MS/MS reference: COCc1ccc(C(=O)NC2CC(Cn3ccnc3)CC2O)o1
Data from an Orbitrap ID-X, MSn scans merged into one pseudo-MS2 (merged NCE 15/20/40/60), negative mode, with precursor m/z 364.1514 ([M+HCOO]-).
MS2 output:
strong (>30%): 41.9983 67.0300 318.1458
medium (5-30%): 44.9977 111.0452 206.0932
weak (<5%): 138.0561 154.0509
